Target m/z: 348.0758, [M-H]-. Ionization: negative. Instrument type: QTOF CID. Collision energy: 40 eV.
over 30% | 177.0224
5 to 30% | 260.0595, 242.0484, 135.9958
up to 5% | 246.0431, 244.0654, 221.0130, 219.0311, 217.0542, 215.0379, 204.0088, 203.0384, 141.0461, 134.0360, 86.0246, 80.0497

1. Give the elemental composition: C16H16ClN3O4
2. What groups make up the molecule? carboxylic acid, amide, benzene ring, morpholine, pyrazole, aryl chloride
3. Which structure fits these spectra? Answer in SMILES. c1(-c2cc(C(=O)N3CCOC(CC(=O)O)C3)[nH]n2)ccc(Cl)cc1
